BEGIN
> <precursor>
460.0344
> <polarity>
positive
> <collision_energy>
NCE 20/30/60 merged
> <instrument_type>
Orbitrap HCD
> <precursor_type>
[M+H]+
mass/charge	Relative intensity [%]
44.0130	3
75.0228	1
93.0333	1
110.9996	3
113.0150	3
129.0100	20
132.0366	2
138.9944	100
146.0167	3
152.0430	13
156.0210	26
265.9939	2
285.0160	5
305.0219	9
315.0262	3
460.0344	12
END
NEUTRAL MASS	459.0277
FORMULA	C18H11Cl2F4N5O
GROUPS	amide, aniline nitrogen, guanidine, benzene ring, pyrazole, trifluoromethyl, aryl fluoride
SMILES	O=C(NC(=Nc1cc(C(F)(F)F)[nH]n1)Nc1cc(F)cc(Cl)c1)c1cccc(Cl)c1
NAME	Parimifasor
